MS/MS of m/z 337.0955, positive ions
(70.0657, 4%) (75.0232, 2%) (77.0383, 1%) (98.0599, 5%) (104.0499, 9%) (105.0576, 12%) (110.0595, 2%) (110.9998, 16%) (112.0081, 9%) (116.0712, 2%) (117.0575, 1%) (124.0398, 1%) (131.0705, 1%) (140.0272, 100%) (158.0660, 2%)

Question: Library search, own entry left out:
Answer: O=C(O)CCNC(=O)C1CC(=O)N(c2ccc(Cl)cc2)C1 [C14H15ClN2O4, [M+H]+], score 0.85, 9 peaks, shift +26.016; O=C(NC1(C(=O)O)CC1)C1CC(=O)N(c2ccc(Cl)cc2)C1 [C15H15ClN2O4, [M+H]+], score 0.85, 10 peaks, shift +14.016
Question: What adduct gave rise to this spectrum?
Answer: [M+H]+
Question: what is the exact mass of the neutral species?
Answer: 336.0877
Question: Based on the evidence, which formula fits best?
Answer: C16H17ClN2O4
Question: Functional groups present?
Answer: carboxylic acid, amide, lactam, benzene ring, pyrrolidine, aryl chloride
Question: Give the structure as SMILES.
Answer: OC(=O)C1CCN(C(=O)C2CC(=O)N(c3ccc(Cl)cc3)C2)C1
Question: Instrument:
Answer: Bruker timsTOF Pro 2
Question: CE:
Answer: 60 eV
Question: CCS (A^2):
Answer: 177.8
